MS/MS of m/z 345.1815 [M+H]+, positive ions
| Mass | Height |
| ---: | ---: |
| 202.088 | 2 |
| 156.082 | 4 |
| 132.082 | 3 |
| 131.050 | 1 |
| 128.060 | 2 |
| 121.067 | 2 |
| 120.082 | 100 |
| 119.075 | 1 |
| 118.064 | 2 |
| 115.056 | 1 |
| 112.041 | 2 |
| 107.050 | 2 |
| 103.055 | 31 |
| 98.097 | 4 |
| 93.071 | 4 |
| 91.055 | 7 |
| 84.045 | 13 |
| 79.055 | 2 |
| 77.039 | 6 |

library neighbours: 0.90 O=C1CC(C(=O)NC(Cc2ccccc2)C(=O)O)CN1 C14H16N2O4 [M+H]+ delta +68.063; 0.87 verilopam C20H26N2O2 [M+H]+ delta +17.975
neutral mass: 344.1736
candidate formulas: C19H24N2O4 (+1.8 ppm), C13H26F2N2O6 (-4.9 ppm), C9H28N8O2S2 (-10.0 ppm); 52 CHNOPSFCl formulas within 10 ppm
formula: C19H24N2O4
name: (2S)-2-[(1-cyclopentyl-5-oxopyrrolidin-3-yl)formamido]-3-phenylpropanoic acid
smiles: O=C(NC(Cc1ccccc1)C(=O)O)C1CC(=O)N(C2CCCC2)C1
instrument: Bruker timsTOF Pro 2
collision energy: 60 eV
ccs: 184.3
